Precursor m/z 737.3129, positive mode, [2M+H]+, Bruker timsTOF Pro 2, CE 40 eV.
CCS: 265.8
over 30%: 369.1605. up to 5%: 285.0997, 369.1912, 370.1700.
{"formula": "C16H24N4O4S"}
